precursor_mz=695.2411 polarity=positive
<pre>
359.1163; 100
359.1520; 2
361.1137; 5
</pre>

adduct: [2M+Na]+
formula: C15H20N4O3S
rdbe: 8
instrument: Bruker timsTOF Pro 2
collision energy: 40 eV
ccs: 265.1
